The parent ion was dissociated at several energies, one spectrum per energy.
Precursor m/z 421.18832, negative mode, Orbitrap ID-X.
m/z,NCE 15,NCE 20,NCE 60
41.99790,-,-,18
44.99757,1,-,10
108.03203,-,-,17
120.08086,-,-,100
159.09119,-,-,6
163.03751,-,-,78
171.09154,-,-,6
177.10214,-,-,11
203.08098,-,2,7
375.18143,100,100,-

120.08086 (C8H10N-) becomes the base peak at high energy, while 375.18143 (C22H23N4O2-) holds that role at low energy.
1. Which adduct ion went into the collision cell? [M+HCOO]-
2. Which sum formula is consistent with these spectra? C22H24N4O2
3. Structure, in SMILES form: Cc1cccc(C)c1NC(=O)CNC(=O)c1cnn(Cc2ccccc2)c1C
